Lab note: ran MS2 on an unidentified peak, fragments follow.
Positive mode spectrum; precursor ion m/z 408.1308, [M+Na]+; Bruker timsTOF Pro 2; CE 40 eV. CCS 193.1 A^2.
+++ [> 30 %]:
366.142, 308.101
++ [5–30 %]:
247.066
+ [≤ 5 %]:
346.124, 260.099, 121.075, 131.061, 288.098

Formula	C18H19F4N3O2
Smiles	COCCN(CC(F)F)C(=O)c1nn(-c2ccc(F)c(F)c2)c2c1CCC2
